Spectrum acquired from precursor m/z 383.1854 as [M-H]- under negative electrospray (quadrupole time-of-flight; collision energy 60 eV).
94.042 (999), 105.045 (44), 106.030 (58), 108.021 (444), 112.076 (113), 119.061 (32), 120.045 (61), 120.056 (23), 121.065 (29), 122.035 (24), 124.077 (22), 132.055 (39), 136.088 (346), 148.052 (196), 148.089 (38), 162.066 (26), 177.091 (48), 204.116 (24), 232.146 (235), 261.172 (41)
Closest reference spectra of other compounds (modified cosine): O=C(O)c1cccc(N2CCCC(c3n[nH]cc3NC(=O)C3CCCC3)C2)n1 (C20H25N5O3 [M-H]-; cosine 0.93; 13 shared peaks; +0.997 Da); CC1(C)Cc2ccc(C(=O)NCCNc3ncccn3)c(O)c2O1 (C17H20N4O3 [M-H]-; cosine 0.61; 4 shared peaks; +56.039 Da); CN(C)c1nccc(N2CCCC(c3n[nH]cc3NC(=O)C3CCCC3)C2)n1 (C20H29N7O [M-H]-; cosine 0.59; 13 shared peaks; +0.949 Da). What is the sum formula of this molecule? C19H24N6O3. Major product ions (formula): 232.146 C13H18N3O-; 148.052 C7H6N3O-; 136.088 C7H10N3-; 108.021 C4H2N3O-; 94.042 C4H4N3-. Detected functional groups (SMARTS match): carboxylic acid; amide; piperidine; pyrazole. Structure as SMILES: O=C(O)c1cnc(N2CCCC(c3n[nH]cc3NC(=O)C3CCCC3)C2)cn1.
